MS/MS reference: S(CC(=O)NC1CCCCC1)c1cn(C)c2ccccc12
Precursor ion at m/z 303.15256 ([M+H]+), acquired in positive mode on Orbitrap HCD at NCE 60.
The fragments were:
55.05397	63	C4H7+
60.04409	87	C2H6NO+
83.08519	94	C6H11+
100.11174	45	C6H14N+
105.06956	54
118.06485	50	C8H8N+
123.08010	24	C8H11O+
131.07278	44	C9H9N+
132.08061	27	C9H10N+
133.06451	324
133.07585	46
162.03716	999	C9H8NS+
163.04478	26	C9H9NS+
176.05309	22	C10H10NS+
